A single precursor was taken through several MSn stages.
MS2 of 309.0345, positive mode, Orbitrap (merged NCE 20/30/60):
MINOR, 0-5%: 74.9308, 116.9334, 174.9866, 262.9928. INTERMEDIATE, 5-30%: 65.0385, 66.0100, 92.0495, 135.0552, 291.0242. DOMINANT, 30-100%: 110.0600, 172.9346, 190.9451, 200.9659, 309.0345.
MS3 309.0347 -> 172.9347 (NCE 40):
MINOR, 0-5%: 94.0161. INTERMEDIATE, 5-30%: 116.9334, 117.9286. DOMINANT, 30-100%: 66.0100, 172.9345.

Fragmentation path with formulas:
C12H14BrN4O+ -(C8H12N2)-> C4H2BrN2O+
What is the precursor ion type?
[M+H]+
Formula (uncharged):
C12H13BrN4O
Which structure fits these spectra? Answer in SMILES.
CCn1ncc(Br)c1C(=O)NCc1ccccn1
